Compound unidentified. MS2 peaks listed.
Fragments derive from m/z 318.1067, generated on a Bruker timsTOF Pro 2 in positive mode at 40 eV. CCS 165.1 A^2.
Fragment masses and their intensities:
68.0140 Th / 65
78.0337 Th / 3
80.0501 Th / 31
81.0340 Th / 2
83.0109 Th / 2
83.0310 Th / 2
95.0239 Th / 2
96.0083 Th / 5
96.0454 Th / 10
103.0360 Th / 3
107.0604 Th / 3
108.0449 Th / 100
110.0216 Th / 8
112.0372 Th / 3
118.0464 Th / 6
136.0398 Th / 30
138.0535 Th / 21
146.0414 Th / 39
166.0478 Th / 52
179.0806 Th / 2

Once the [M+H]+ adduct is accounted for, M = 318.1067 - 1.0073 = 317.0994 Da.
Tolerance 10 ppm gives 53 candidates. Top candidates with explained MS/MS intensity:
C13H14F3N3O3 +2.2 ppm, 100%
C9H16N7O4P -2.3 ppm, 100%
C10H16ClN7O3 -2.8 ppm, 100%
C11H11N9O3 +3.0 ppm, 100%
Fragments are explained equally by C13H14F3N3O3 and C11H11N9O3; identified formula C13H14F3N3O3 (+2.2 ppm, RDBE 7).
Peak-by-peak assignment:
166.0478 C6H7F3NO+, loss of C7H8N2O2
146.0414 C6H6F2NO+, loss of C7H9FN2O2
138.0535 C5H7F3N+, loss of C8H8N2O3
136.0398 C7H6NO2+, loss of C6H9F3N2O
118.0464 C5H6F2N+, loss of C8H9FN2O3
110.0216 C3H3F3N+, loss of C10H12N2O3
108.0449 C6H6NO+, loss of C7H9F3N2O2
Pretty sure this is 3-cyclopropyl-N-[2-oxo-1-(2,2,2-trifluoroethyl)pyrrolidin-3-yl]-1,2-oxazole-4-carboxamide, C13H14F3N3O3, SMILES C1(c2nocc2C(=O)NC2CCN(CC(F)(F)F)C2=O)CC1.
Alternative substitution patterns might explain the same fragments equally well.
